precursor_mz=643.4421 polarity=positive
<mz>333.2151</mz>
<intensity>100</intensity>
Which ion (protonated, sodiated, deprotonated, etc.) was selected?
[2M+Na]+
Q: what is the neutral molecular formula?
C17H30N2O3
The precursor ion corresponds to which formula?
C34H60N4NaO6+
Instrument:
Bruker timsTOF Pro 2
Collision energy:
20/40/60 eV combined
Collision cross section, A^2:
273.5
